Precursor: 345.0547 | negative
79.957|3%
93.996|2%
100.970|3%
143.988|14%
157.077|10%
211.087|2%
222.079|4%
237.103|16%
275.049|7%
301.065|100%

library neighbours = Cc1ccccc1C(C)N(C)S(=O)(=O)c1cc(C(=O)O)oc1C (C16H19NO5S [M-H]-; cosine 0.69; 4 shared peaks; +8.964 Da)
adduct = [M-H]-
formula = C16H14N2O5S
groups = carboxylic acid; aniline nitrogen; sulfonamide; benzene ring; pyridine; furan
smiles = Cc1oc(C(=O)O)cc1S(=O)(=O)N(C)c1cccc2cccnc12
instrument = Orbitrap ID-X
collision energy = 20% (normalized)
